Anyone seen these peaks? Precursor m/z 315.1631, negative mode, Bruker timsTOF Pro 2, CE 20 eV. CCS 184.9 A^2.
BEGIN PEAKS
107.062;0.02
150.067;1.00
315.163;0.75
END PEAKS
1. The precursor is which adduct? [M-H]-
2. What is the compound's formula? C17H21FN4O
3. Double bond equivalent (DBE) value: 9
4. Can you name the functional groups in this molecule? amide, tertiary amine, benzene ring, pyrazole, aryl fluoride
5. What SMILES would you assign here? CN(C)C(CNC(=O)c1cc(C2CC2)[nH]n1)c1cccc(F)c1
